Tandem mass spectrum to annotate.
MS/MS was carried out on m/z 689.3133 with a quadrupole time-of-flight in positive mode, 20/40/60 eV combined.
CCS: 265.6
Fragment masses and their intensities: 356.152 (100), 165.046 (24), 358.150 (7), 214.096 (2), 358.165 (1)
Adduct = [2M+Na]+
Formula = C16H23N5OS
Smiles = Cc1cnc(CCNC(=O)Nc2ccnn2C2CCCCC2)s1
